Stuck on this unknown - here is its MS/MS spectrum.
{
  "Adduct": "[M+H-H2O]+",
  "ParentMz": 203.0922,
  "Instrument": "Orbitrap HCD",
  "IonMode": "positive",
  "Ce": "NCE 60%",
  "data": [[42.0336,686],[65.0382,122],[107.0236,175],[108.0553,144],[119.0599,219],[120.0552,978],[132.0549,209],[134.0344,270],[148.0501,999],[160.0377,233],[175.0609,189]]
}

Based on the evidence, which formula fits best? C10H12N4O2
Does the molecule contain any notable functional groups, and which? carboxylic acid, pyrazole
Tentative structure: CCn1cc(C(=O)O)c(-c2cnn(C)c2)n1
